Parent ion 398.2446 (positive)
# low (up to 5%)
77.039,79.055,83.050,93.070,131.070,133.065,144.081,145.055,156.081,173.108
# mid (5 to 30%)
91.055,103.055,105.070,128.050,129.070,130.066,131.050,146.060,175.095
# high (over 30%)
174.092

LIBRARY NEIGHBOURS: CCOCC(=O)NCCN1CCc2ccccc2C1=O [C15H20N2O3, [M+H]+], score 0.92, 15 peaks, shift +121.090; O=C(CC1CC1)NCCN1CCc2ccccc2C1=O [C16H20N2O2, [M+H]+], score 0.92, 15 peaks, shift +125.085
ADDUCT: [M+H]+
CANDIDATE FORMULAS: C23H31N3O3 (+2.0 ppm), C20H38ClF2NS (-2.1 ppm), C17H33F2N3O5 (-3.8 ppm), C17H32N7O2P (+4.6 ppm), C19H35N5S2 (+9.9 ppm); 49 CHNOPSFCl formulas within 10 ppm
FORMULA: C23H31N3O3
PRECURSOR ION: C23H32N3O3+
FRAGMENTS: 174.092 C11H12NO+; 146.060 C9H8NO+; 131.050 C9H7O+; 130.066 C9H8N+; 128.050 C9H6N+
DIAGNOSTIC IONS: 91.055 = benzyl/tropylium; 77.039 = phenyl
GROUPS: lactam; urea; benzene ring
SMILES: O=C1c2ccccc2CCN1CCNC(=O)N1CC2(CCC2)C1C1CCOCC1
INSTRUMENT: Bruker timsTOF Pro 2
COLLISION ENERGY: 60 eV
CCS: 201.7
